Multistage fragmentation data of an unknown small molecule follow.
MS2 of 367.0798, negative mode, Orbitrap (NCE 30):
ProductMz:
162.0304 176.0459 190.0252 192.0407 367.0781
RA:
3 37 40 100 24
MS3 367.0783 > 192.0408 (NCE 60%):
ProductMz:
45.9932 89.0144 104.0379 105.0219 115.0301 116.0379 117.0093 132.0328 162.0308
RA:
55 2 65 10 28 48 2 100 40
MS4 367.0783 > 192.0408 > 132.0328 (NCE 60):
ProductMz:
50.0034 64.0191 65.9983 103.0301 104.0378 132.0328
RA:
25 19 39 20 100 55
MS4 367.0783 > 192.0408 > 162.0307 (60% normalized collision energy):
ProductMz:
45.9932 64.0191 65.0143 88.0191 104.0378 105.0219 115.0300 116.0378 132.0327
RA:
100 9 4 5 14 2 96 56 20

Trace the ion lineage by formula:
C16H11N6O5- -(C8H5N3O2)-> C8H6N3O3- -(CH2NO2)-> C7H4N2O-
C16H11N6O5- -(C8H5N3O2)-> C8H6N3O3- -(CH2O)-> C7H4N3O2-
ADDUCT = [M-H]-
FORMULA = C16H12N6O5
SMILES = O=[N+]([O-])c1ccc2nc(COCc3nc4ccc([N+](=O)[O-])cc4[nH]3)[nH]c2c1
